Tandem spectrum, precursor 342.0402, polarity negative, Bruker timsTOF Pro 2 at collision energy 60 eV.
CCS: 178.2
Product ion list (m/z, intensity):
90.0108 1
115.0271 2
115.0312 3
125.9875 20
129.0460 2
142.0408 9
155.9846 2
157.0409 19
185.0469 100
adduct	[M-H]-
formula	C15H10ClN5O3
smiles	O=C(Nc1ccc(-c2nnc[nH]2)cc1)c1cc(Cl)cc([N+](=O)[O-])c1
name	3-chloro-5-nitro-N-[4-(4H-1,2,4-triazol-3-yl)phenyl]benzamide
